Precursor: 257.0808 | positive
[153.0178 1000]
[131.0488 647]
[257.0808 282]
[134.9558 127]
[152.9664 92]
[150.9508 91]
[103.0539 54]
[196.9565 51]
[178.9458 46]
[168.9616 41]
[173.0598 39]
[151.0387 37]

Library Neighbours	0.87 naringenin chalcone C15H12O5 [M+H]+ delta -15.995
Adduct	[M+H]+
Formula	C15H12O4
Precursor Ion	C15H13O4+
Fragments	153.0178 C7H5O4+; 131.0488 C9H7O+; 103.0539 C8H7+
Class	Linear 1,3-diarylpropanoids
Np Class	Shikimates and Phenylpropanoids / Flavonoids / Chalcones
Smiles	O=C(C=Cc1ccccc1)c1c(O)cc(O)cc1O
Name	Pinocembrin chalcone
Reported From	Populus szechuanica, Populus laurifolia and others
Instrument	Orbitrap ID-X
Collision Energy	30% (normalized)
